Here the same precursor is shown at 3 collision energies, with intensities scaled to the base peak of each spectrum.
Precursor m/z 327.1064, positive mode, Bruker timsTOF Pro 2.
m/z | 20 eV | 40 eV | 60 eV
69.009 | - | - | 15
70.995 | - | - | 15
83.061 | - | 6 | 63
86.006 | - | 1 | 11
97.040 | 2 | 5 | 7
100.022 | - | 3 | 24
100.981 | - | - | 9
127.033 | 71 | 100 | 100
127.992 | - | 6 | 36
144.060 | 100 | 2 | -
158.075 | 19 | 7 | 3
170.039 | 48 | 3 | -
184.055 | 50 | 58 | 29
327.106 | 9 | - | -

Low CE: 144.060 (C5H10N3S+) most intense. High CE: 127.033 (C5H7N2S+) most intense.
PRECURSOR_TYPE: [M+H]+
Which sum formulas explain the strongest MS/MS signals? 184.055 C7H10N3OS+, 170.039 C6H8N3OS+, 158.075 C6H12N3S+, 144.060 C5H10N3S+, 127.992 C3H2N3OS+, 127.033 C5H7N2S+, 100.022 C4H6NS+, 86.006 C3H4NS+
Chemical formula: C12H18N6OS2
Enter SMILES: CNc1nc(CNC(=O)Nc2nnc(C(C)(C)C)s2)cs1
